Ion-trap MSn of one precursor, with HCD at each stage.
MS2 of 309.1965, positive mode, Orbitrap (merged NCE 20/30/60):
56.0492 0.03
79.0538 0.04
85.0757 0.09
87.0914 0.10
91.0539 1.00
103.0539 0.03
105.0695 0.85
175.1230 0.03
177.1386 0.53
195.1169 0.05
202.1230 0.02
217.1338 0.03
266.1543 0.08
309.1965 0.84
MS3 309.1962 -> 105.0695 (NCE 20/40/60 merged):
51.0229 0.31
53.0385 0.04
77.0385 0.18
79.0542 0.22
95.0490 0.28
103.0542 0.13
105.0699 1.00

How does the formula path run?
C20H25N2O+ -(C12H16N2O)-> C8H9+
Question: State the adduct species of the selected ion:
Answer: [M+H]+
Question: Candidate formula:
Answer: C20H24N2O
Question: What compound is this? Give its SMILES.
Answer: CC(C(=O)N1CCN(Cc2ccccc2)CC1)c1ccccc1
